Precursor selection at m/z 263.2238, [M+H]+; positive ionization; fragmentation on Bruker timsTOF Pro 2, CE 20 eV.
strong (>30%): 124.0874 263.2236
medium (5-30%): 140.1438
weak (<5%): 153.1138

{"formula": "C15H26N4", "fragments": "140.1438 C9H18N+; 124.0874 C6H10N3+", "rdbe": "5", "groups": "secondary amine", "name": "2,4,4-trimethyl-N-(2-{5H,6H,7H-pyrrolo[2,1-c][1,2,4]triazol-3-yl}ethyl)cyclopentan-1-amine", "smiles": "CC1CC(C)(C)CC1NCCc1nnc2n1CCC2"}
